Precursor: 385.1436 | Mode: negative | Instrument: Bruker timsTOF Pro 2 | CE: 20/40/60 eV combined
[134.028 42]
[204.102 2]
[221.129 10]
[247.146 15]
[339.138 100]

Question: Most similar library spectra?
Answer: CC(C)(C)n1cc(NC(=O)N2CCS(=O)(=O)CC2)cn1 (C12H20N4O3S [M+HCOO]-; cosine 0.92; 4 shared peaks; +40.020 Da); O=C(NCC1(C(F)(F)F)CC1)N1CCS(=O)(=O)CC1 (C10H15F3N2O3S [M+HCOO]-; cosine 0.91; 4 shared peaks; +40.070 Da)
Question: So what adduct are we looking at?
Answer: [M+HCOO]-
Question: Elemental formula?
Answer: C16H24N2O4S
Question: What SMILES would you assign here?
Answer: C1CS(=O)(=O)CCN1C(=O)NCc1cccc(COC(C)C)c1
